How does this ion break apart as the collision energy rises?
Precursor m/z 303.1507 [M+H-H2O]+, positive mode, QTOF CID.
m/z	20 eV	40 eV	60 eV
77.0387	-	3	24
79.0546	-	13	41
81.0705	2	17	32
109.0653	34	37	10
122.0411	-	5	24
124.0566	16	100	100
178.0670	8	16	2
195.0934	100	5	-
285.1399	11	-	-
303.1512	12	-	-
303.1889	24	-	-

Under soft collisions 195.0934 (C10H12FN2O+) leads; under hard collisions 124.0566 (C7H7FN+) leads.
{"formula": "C17H21FN2O3", "smiles": "O=C(CC1(O)CCCC1)NC1CCN(c2ccccc2F)C1=O"}
